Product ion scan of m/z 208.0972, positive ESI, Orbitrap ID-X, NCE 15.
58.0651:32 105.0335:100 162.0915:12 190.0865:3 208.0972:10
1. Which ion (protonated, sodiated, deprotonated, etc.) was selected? [M+H]+
2. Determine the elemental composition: C11H13NO3
3. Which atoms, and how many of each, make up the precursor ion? C11H14NO3+
4. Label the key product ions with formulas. 162.0915 C10H12NO+, 105.0335 C7H5O+, 58.0651 C3H8N+
5. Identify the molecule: N-benzoyl-2-methylalanine
6. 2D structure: CC(C)(NC(=O)c1ccccc1)C(=O)O
